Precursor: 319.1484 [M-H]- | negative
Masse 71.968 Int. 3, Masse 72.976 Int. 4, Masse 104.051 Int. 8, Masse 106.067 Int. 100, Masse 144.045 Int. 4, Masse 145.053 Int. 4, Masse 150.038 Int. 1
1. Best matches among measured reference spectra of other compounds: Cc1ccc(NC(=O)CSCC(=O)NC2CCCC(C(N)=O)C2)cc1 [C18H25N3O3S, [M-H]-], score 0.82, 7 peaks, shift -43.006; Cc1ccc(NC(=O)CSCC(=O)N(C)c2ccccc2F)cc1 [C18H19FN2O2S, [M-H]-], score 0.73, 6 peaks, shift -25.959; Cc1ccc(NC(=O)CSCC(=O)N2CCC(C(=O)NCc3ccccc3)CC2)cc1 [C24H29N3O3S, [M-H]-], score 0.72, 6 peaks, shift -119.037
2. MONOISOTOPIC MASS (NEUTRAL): 320.1558
3. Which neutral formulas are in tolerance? C17H24N2O2S (-0.5 ppm), C17H21F5 (-2.1 ppm), C14H22F2N2O4 (+2.9 ppm), C8H23F2N6O3P (+6.1 ppm); 36 CHNOPSFCl formulas within 10 ppm
4. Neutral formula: C17H24N2O2S
5. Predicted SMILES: Cc1ccc(NC(=O)CSCC(=O)NC2CCCC2C)cc1
6. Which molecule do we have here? N-(2-methylcyclopentyl)-2-({[(4-methylphenyl)carbamoyl]methyl}sulfanyl)acetamide
7. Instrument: Bruker timsTOF Pro 2
8. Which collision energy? 60 eV
9. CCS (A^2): 178.9
